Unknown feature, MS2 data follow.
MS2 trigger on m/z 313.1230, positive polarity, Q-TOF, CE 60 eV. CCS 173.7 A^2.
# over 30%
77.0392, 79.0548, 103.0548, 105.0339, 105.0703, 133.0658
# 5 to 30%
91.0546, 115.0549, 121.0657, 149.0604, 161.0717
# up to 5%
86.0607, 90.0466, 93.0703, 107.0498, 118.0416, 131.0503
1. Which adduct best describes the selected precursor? [M+H]+
2. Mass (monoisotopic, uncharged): 312.1144
3. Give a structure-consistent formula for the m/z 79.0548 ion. C6H7+
4. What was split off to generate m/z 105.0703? C6H12N2O4S
5. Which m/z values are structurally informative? 91.0546 = benzyl/tropylium; 77.0392 = phenyl
6. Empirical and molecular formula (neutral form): C14H20N2O4S
7. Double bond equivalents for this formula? 6
8. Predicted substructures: primary amine; sulfonamide; benzene ring; morpholine
9. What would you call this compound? 1-[4-(3,4-dihydro-2H-1-benzopyran-6-sulfonyl)morpholin-2-yl]methanamine
10. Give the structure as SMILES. NCC1CN(S(=O)(=O)c2ccc3c(c2)CCCO3)CCO1
